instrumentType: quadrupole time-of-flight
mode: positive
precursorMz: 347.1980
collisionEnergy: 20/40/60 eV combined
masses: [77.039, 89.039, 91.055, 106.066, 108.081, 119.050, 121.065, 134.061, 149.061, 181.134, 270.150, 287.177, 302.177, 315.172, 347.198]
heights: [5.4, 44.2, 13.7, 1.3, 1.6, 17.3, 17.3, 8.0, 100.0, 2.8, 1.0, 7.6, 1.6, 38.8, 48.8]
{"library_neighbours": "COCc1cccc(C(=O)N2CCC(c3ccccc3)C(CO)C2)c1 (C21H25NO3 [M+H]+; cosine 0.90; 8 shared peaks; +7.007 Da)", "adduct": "[M+H]+", "formula": "C19H26N2O4", "fragments": "315.172 C18H23N2O3+; 149.061 C9H9O2+; 89.039 C7H5+", "groups": "amide; methoxy; benzene ring; piperidine", "smiles": "COCc1cccc(C(=O)N2CCC(C3CCC(C(N)=O)O3)CC2)c1"}
